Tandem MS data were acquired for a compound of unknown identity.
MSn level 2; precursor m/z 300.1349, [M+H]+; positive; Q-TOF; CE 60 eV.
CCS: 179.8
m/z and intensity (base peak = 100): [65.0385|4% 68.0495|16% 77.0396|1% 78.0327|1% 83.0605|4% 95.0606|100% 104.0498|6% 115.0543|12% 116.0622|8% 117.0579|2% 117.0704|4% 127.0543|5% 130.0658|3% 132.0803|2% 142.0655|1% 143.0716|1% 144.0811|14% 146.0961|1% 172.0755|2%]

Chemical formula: C16H17N3O3
Detected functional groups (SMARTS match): carboxylic acid, amide, benzene ring, pyrazole
SMILES: Cc1cnn(CC(=O)Nc2ccc(C3CC3C(=O)O)cc2)c1
